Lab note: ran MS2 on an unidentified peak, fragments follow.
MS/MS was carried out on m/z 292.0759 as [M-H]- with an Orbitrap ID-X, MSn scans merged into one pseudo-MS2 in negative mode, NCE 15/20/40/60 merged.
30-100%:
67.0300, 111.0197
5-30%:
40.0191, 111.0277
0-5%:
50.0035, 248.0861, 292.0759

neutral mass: 293.0834
precursor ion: C13H14N3O3S-
fragments: 248.0861 C12H14N3OS-, 111.0277 C6H7S-, 111.0197 C4H3N2O2-, 67.0300 C3H3N2-, 40.0191 C2H2N-
neutral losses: CO2 (carbon dioxide) to 248.0861
formula: C13H15N3O3S
rdbe: 8
groups: carboxylic acid, amide, thiophene, imidazole
smiles: CCc1ccc(C(=O)NCCn2cnc(C(=O)O)c2)s1
